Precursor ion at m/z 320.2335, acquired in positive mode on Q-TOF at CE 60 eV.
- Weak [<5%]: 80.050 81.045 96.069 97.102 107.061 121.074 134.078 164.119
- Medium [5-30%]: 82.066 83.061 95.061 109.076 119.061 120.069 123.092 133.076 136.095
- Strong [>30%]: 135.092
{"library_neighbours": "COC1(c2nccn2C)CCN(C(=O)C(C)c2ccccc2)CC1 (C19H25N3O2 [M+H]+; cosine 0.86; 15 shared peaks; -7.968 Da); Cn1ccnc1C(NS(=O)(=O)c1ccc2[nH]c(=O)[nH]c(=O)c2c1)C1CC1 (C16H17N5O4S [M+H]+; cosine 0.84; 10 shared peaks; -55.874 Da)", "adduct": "[M+H]+", "candidate_formulas": "C18H29N3O2 (+0.8 ppm), C13H30ClN7 (+3.5 ppm), C17H34ClNO2 (-5.0 ppm), C16H28F3N3 (+8.4 ppm), C15H33N3O2S (-9.8 ppm); 10 CHNOPSFCl formulas within 10 ppm", "formula": "C18H29N3O2", "fragments": "135.092 C8H11N2+; 120.069 C7H8N2+; 83.061 C4H7N2+", "groups": "amide, methoxy, piperidine, imidazole", "name": "2-cyclohexyl-1-[4-methoxy-4-(1-methyl-1H-imidazol-2-yl)piperidin-1-yl]ethan-1-one", "smiles": "C1CCCCC1CC(=O)N1CCC(OC)(c2nccn2C)CC1"}
